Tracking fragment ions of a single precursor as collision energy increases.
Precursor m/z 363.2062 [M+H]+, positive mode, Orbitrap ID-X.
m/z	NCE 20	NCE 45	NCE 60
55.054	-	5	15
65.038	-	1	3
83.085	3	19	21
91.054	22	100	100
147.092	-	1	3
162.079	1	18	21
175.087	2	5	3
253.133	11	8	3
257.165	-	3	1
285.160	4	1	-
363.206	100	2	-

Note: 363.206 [C23H27N2O2+] is the top peak at low CE, replaced by 91.054 [C7H7+] once the energy is high.
Major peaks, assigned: 253.133 C16H17N2O+; 162.079 C9H10N2O+; 91.054 C7H7+; 83.085 C6H11+; 55.054 C4H7+
What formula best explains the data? C23H26N2O2
Putative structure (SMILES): C1CCCCC1C(=O)Nc1ccc2c(c1)CCC(=O)N2Cc1ccccc1
Identify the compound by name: N-(1-benzyl-2-oxo-1,2,3,4-tetrahydroquinolin-6-yl)cyclohexanecarboxamide
